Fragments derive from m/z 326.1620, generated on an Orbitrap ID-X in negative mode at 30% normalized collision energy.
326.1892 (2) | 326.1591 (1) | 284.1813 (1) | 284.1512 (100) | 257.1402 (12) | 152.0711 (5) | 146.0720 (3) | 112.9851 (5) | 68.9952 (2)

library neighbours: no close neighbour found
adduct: [M-H]-
formula: C17H21N5O2
precursor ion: C17H20N5O2-
fragments: 284.1512 C15H18N5O-, 257.1402 C14H17N4O-, 152.0711 C8H10NO2-
smiles: CC(=O)N1CCCCC1C(=O)NCc1cccc(-n2cncn2)c1
